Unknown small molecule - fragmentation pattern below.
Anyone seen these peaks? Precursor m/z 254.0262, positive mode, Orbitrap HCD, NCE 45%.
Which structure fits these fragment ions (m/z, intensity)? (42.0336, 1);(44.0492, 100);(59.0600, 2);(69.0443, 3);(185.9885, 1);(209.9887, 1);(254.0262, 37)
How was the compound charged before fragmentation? [M+H]+
Empirical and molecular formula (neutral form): C9H8ClN5S
Molecular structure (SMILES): Clc1ccc2nsnc2c1NC1=NCCN1
Library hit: tizanidine
